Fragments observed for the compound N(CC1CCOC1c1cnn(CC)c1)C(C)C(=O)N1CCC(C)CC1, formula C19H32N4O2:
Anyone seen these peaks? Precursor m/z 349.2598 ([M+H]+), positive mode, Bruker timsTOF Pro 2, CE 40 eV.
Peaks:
m/z 98.0964 intensidad 10 "C6H12N+"; m/z 112.1123 intensidad 100 "C7H14N+"; m/z 165.1030 intensidad 3 "C9H13N2O+"; m/z 167.1187 intensidad 4 "C9H15N2O+"; m/z 183.1497 intensidad 7 "C10H19N2O+"
